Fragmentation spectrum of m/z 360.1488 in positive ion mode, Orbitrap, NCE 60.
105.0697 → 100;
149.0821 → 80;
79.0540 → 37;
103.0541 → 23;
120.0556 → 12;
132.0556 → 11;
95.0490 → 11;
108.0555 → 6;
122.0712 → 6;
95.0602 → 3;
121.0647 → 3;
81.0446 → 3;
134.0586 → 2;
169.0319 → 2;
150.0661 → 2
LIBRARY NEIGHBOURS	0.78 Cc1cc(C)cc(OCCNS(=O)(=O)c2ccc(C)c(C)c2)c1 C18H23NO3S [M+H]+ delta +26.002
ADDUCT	[M+H]+
NEUTRAL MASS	359.1416
FORMULA	C17H21N5O2S
FRAGMENTS	149.0821 C7H9N4+, 105.0697 C8H9+, 79.0540 C6H7+
NAME	N,N-dimethyl-3-[1-({2-methylpyrazolo[1,5-a]pyrazin-4-yl}amino)ethyl]benzene-1-sulfonamide
SMILES	Cc1cc2c(NC(C)c3cccc(S(=O)(=O)N(C)C)c3)nccn2n1
